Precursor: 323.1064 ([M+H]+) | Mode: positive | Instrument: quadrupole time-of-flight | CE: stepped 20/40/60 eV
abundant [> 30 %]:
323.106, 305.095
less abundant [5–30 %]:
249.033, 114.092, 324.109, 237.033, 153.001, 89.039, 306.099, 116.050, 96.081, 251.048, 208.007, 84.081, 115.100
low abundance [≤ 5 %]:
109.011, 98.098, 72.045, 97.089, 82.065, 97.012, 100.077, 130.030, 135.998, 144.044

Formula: C15H18N2O4S
Smiles: O=S(=O)(c1ccccc1-c1ccno1)N1CCCC(CO)C1
